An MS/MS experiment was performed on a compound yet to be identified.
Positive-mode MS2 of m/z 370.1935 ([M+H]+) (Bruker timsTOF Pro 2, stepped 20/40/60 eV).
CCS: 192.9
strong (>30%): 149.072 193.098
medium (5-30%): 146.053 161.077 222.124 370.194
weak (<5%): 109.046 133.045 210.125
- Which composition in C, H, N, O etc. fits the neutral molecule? C21H24FN3O2
- 2D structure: CC1Cc2c(C(=O)N3CC=C(c4ccccc4F)CC3)nn(C)c2C(C)O1
